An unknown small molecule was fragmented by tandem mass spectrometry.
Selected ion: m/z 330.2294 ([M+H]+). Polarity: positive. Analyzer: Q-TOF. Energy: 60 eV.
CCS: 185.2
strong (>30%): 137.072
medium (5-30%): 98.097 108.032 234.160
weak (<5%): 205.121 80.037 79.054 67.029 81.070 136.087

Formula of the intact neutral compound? C18H27N5O
Proposed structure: CCCc1cc(C(=O)N2CCCCC2Cn2nc(C)cc2C)[nH]n1
